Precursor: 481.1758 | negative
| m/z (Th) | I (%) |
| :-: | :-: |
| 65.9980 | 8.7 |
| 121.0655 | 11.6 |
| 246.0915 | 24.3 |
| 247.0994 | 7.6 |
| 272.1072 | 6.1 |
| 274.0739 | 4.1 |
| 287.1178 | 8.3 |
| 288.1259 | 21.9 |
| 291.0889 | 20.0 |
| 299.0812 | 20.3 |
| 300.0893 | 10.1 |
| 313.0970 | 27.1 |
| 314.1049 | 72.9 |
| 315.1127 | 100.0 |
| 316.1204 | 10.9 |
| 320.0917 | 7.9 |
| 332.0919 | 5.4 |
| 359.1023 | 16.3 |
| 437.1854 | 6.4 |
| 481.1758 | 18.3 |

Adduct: [M-H]-
What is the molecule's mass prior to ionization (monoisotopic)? 482.1842
What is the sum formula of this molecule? C29H26N2O5
Does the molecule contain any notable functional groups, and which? carboxylic acid; carbamate; benzene ring
In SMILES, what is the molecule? Cc1noc(-c2ccc(-c3ccc(C4(C(=O)O)CC4)cc3)cc2)c1NC(=O)OC(C)c1ccccc1
Instrument: Orbitrap ID-X
Energy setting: NCE 20/30/60 merged
